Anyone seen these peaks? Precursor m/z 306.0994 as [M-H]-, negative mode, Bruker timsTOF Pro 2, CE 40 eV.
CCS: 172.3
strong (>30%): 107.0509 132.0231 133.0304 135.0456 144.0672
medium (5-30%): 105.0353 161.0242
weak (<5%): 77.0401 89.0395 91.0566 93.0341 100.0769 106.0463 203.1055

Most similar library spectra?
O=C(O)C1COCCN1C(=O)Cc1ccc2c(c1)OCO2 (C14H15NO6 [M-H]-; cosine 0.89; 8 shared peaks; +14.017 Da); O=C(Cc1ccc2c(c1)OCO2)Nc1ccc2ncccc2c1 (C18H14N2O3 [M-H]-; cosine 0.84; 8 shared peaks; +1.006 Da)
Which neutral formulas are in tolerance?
C15H17NO6 (+3.5 ppm), C9H19F2NO8 (-3.9 ppm), C9H18N5O5P (+6.9 ppm); 38 CHNOPSFCl formulas within 10 ppm
Elemental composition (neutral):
C15H17NO6
Proposed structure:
O=C(O)CC1CN(C(=O)Cc2ccc3c(c2)OCO3)CCO1
